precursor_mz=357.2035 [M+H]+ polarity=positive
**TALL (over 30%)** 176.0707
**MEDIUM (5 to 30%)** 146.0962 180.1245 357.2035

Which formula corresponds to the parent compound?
C18H24N6O2
Annotate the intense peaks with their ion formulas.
180.1245 C8H14N5+, 176.0707 C10H10NO2+, 146.0962 C10H12N+
Functional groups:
amide, benzene ring, piperidine
In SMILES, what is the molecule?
CN(C)C(=O)c1ccc(C(=O)N2CCC(c3nc(N)n(C)n3)CC2)cc1
MS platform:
Orbitrap ID-X
Which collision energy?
NCE 30%
